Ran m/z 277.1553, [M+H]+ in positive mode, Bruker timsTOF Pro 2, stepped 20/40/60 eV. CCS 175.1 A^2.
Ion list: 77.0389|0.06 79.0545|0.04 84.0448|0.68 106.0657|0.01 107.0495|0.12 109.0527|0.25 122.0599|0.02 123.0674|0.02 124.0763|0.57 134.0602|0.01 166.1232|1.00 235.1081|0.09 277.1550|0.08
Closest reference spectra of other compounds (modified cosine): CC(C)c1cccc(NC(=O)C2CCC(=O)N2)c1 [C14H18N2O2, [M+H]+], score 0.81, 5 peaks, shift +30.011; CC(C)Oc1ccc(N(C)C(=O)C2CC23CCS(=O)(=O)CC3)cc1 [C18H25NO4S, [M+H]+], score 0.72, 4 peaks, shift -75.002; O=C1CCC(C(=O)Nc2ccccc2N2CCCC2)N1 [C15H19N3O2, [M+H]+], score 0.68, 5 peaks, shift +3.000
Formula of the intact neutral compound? C15H20N2O3
Annotated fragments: 235.1081 C12H15N2O3+; 166.1232 C10H16NO+; 124.0763 C7H10NO+; 107.0495 C7H7O+; 84.0448 C4H6NO+
So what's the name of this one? N-[3-methyl-4-(propan-2-yloxy)phenyl]-5-oxopyrrolidine-2-carboxamide
Any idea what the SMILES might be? Cc1cc(NC(=O)C2CCC(=O)N2)ccc1OC(C)C
